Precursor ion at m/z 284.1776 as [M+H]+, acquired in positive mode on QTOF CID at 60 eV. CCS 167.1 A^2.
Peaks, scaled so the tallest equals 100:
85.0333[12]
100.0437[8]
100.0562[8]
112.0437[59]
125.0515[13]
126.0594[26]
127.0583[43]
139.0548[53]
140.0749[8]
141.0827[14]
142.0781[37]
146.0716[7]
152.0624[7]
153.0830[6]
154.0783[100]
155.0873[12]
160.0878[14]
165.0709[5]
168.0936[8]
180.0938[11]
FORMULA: C14H22FN3O2
GROUPS: methoxy, aniline nitrogen, morpholine, pyrimidine, aryl fluoride
SMILES: CCc1ncnc(N2CC(COC)OC(C)(C)C2)c1F
